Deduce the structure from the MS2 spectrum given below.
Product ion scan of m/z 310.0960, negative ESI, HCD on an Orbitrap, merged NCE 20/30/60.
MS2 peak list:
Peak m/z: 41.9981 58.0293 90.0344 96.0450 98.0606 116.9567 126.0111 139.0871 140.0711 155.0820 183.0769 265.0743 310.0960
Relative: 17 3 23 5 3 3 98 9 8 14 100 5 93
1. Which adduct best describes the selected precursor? [M-H]-
2. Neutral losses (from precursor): CH3NO (formamide (or NH3 + CO)) to 265.0743
3. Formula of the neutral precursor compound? C14H18ClN3O3
4. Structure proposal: NC(=O)C1(O)CCCN(CC(=O)Nc2ccccc2Cl)C1
